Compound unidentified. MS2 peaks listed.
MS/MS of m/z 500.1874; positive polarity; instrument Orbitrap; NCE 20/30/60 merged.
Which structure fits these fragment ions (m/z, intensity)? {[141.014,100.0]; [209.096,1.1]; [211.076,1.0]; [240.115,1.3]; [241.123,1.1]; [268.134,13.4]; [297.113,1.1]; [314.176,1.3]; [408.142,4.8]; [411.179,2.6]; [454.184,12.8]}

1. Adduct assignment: [M+H]+
2. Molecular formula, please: C27H27F2NO6
3. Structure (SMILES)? CCOCc1cc(OC)c(-c2ccc(CC(NC(=O)c3c(F)cccc3F)C(=O)O)cc2)c(OC)c1
4. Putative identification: Firategrast
